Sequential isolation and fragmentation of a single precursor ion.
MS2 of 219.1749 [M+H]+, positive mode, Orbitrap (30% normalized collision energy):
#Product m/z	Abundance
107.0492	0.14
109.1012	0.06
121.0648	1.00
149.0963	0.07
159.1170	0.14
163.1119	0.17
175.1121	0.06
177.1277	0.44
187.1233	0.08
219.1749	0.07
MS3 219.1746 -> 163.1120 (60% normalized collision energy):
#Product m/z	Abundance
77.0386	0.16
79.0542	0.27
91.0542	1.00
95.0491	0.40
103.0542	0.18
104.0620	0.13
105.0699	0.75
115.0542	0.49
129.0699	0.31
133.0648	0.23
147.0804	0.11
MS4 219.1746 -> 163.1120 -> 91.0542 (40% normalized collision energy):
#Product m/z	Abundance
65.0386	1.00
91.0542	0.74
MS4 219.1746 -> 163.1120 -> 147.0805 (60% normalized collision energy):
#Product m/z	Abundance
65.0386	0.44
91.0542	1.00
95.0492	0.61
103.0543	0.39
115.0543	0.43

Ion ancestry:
C15H23O+ -(C4H8)-> C11H15O+ -(C4H8O)-> C7H7+
C15H23O+ -(C4H8)-> C11H15O+ -(CH4)-> C10H11O+
Which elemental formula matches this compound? C15H22O
Structure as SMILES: CC1CCCC2=CC(=O)C3C(C3(C)C)C21C
Record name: Aristolone
